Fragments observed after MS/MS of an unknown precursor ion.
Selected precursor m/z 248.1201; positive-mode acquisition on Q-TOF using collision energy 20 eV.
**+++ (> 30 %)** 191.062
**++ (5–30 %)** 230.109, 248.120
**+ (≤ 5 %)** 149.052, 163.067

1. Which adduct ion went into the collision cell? [M+H]+
2. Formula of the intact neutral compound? C13H14FN3O
3. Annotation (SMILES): O=C(CCc1nc2c(F)cccc2[nH]1)NC1CC1
